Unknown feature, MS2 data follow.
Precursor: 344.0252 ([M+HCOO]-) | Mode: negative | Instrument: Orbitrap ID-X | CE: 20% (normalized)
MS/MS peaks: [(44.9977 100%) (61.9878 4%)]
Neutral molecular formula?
C11H14BrN3O2
Molecular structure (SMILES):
CN(C)c1ncc(Br)cc1C(=O)N1CC(O)C1
